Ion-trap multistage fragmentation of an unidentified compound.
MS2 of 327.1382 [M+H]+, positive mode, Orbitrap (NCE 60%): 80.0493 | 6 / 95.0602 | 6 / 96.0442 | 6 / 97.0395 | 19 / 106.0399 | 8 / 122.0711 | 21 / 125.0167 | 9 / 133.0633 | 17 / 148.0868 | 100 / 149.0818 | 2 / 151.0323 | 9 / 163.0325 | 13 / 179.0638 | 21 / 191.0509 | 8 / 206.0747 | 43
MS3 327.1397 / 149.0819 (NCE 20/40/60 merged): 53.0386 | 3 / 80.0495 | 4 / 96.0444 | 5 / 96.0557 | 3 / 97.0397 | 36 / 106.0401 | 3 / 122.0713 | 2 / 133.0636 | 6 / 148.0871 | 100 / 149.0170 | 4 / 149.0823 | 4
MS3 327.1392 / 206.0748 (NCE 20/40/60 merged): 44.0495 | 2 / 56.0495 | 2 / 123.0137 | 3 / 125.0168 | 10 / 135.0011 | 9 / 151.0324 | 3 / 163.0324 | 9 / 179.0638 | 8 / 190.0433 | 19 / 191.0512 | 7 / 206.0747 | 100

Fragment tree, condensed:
C16H19N6S+, minus C9H10N2S gives C7H9N4+
C16H19N6S+, minus C6H7N3 gives C10H12N3S+
Question: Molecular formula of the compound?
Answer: C16H18N6S
Question: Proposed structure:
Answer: CCc1nc(N2CCN(c3ncccn3)CC2)c2ccsc2n1
